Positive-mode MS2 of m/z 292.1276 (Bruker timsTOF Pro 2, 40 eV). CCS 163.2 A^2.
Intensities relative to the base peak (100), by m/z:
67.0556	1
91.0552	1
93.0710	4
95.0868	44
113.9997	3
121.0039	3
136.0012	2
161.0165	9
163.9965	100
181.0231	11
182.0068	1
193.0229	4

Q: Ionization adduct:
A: [M+H]+
Q: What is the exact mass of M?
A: 291.1195
Q: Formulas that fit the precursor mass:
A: C12H16F3N3O2 (+3.0 ppm), C12H19F2N3OS (-4.7 ppm), C7H17ClF3N7 (+5.9 ppm); 22 CHNOPSFCl formulas within 10 ppm
Q: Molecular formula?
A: C12H16F3N3O2
Q: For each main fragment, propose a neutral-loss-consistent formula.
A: 193.0229 C6H4F3N2O2+; 181.0231 C5H4F3N2O2+; 163.9965 C5HF3NO2+; 161.0165 C5H3F2N2O2+; 95.0868 C7H11+
Q: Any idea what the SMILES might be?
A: NC1(CNC(=O)c2ncoc2C(F)(F)F)CCCCC1
